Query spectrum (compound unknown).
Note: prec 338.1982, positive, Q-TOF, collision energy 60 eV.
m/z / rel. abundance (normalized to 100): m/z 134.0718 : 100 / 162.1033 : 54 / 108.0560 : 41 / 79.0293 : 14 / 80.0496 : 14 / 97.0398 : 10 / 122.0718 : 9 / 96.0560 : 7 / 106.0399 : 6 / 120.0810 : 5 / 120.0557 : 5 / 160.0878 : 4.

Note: [M+H]+ assumed; M = 338.1982 - 1.0073 = 337.1909 Da.
Only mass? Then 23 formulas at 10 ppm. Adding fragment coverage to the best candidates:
C16H24FN5O2 -1.4 ppm, 100%
C19H23N5O +2.0 ppm, 100%
C17H28N3O2P -2.9 ppm, 100%
C18H28ClN3O -3.5 ppm, 100%
C16H27N5OS -8.0 ppm, 100%
Candidate C19H23N5O preferred (+2.0 ppm, RDBE 11); candidates such as C16H24FN5O2 achieve the same coverage only with more heteroatom kinds.
Subformula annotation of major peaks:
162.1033 C9H12N3+, loss of C10H12N2O
134.0718 C7H8N3+, loss of C12H16N2O
122.0718 C6H8N3+, loss of C13H16N2O
108.0560 C5H6N3+, loss of C14H18N2O
96.0560 C4H6N3+, loss of C15H18N2O
80.0496 C5H6N+, loss of C14H18N4O
79.0293 C4H3N2+, loss of C15H21N3O
Correct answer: O=C(C1CCCN(c2ncccn2)C1)N1CCCC1c1ccccn1 with formula C19H23N5O
